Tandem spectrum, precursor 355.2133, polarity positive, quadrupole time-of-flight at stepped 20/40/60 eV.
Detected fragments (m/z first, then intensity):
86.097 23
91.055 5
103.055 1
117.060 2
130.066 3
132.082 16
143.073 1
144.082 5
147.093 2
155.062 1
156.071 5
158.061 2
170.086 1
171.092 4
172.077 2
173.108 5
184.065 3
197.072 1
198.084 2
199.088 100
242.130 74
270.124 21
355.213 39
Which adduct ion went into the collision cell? [M+H]+
If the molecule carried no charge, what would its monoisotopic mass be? 354.2056
Precursor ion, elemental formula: C20H27N4O2+
Give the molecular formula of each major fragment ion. 242.130 C14H16N3O+, 199.088 C12H11N2O+, 86.097 C5H12N+
Identify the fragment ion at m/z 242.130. C14H16N3O+
Which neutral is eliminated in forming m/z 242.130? C6H11NO
MolecularFormula: C20H26N4O2
Calculate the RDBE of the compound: 10
Detected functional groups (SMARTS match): amide; benzene ring; piperidine; pyrazole
Annotated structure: n1cc(C(=O)NC(C)C(=O)N2CCCCC2)c(C)n1-c1ccccc1C
Proposed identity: 5-methyl-1-(2-methylphenyl)-N-[1-oxo-1-(piperidin-1-yl)propan-2-yl]-1H-pyrazole-4-carboxamide
